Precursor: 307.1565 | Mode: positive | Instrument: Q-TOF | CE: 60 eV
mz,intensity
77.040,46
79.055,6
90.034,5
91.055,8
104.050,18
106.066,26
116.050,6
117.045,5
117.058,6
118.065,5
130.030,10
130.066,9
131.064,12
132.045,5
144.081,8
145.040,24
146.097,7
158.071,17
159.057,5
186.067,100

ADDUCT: [M+H]+
NEUTRAL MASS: 306.1481
FRAGMENTS: 186.067 C10H8N3O+, 158.071 C9H8N3+, 145.040 C8H5N2O+, 130.066 C9H8N+, 130.030 C8H4NO+, 106.066 C7H8N+, 104.050 C7H6N+, 77.040 C6H5+
FORMULA: C18H18N4O
SMILES: O=c1[nH]c(NC2CCN(c3ccccc3)C2)nc2ccccc12
